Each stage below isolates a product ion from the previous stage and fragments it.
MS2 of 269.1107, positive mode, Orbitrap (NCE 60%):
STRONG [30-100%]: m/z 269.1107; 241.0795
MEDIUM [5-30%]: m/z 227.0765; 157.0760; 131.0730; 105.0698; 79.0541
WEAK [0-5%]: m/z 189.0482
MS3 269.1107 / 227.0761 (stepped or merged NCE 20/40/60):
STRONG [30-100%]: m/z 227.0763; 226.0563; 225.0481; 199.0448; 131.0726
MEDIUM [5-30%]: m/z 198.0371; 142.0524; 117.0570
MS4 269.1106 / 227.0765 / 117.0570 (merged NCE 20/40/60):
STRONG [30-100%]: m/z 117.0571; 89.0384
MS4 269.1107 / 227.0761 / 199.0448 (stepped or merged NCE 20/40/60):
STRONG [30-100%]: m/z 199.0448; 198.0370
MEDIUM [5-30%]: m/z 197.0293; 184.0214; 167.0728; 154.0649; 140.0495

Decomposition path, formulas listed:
C16H17N2S+, minus C2H4N gives C14H13NS+, minus C2H4 gives C12H9NS+
ADDUCT: [M+H]+
FORMULA: C16H16N2S
SMILES: C1CCCc2sc3nc(-c4ccc(C)cc4)cn3c21
NAME: Pifithrin-Beta
